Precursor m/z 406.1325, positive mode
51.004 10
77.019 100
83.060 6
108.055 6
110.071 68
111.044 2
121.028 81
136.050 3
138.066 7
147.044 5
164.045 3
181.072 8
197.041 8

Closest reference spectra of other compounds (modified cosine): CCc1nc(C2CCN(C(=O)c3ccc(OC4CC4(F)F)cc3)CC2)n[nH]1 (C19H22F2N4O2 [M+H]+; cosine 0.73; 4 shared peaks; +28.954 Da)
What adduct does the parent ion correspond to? [M+H]+
Exact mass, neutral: 405.1249
Give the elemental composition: C18H17F2N5O4
Best-matching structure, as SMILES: N1C(=O)NC(=O)C1(CNC(=O)c1ccc(OC2CC2(F)F)cc1)c1nccn1C
Instrument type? Orbitrap ID-X
Collision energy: 60% (normalized)
